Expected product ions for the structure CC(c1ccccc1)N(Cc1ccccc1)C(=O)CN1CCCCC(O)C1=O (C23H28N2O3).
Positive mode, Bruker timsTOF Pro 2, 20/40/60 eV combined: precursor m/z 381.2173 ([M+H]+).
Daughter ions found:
m/z,rel. int.
170.0819,1.00
105.0706,0.46
114.0919,0.39
142.0865,0.31
212.1448,0.23
277.1556,0.15
79.0552,0.07
108.0811,0.07
77.0398,0.05
85.0659,0.04
178.0872,0.04
84.0808,0.02
232.1330,0.02
91.0538,0.02
Collision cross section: 282.9
